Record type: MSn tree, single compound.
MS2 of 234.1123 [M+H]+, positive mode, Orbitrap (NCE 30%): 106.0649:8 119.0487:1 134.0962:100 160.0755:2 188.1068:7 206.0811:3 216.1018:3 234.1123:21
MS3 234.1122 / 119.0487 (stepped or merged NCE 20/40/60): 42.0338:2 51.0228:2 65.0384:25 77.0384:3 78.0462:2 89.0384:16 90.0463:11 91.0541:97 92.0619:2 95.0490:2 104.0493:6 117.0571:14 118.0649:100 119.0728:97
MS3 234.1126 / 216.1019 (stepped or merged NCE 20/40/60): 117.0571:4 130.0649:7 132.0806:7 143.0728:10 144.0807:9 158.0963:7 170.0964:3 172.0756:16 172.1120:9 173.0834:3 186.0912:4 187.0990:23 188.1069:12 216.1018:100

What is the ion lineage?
C13H16NO3+, minus H2O gives C13H14NO2+
Question: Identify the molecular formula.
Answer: C13H15NO3
Question: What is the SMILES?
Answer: CCc1ccccc1N1CC(C(=O)O)CC1=O
Question: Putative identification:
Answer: 1-(2-ethylphenyl)-5-oxopyrrolidine-3-carboxylic acid
